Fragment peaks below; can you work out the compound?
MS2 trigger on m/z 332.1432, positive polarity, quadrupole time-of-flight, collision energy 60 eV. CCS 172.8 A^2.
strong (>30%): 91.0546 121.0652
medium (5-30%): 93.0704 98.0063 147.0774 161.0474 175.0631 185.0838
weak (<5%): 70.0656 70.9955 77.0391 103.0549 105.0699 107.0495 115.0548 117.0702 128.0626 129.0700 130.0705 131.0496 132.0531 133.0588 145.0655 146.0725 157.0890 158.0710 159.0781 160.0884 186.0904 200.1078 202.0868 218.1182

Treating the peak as [M+H]+ leaves a neutral of 332.1432 - 1.0073 = 331.1359 Da.
Taking C17H21N3O2S from the 51 candidates at 10 ppm (+1.4 ppm error, RDBE 9).
Interpretation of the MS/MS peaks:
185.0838 C12H11NO+, loss of C5H11N2OS
175.0631 C10H9NO2+, loss of C7H13N2S
121.0652 C8H9O+, loss of C9H13N3OS
115.0548 C9H7+, loss of C8H15N3O2S
98.0063 C4H4NS+, loss of C13H18N2O2
93.0704 C7H9+, loss of C10H13N3O2S
91.0546 C7H7+, loss of C10H15N3O2S; benzyl/tropylium
Which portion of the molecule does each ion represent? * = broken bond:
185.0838 *C(=O)N1CCCC1Cc1ccccc1*
121.0652 *Cc1ccccc1OC
98.0063 *Cc1cscn1
93.0704 *Cc1ccccc1*
Correct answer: COc1ccccc1CC1CCCN1C(=O)NCc1cscn1 with formula C17H21N3O2S
